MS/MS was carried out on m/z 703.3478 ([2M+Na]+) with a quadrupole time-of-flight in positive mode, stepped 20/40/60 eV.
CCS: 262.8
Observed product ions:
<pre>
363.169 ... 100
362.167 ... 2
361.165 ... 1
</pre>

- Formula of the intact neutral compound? C20H24N2O3
- Annotated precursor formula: C40H48N4NaO6+
